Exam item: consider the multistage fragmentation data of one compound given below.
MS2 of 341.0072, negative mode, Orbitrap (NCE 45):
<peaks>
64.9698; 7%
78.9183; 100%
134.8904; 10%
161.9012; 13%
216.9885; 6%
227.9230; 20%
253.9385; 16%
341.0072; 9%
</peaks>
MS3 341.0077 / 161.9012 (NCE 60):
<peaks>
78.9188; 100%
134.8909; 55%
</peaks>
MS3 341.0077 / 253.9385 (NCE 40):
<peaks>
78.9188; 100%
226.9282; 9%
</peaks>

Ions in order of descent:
C12H14BrN4OS-, minus C4H9NO gives C8H5BrN3S-
Anyone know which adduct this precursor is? [M-H]-
Neutral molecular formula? C12H15BrN4OS
Connectivity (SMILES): c1(Br)cc2ncnc(NCCN3CCOCC3)c2s1
